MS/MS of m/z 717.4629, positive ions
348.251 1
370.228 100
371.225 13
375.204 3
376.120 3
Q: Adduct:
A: [2M+Na]+
Q: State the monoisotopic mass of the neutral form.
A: 347.2373
Q: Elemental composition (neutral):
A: C20H30FN3O
Q: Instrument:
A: Bruker timsTOF Pro 2
Q: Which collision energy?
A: 20/40/60 eV combined
Q: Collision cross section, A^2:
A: 268.9
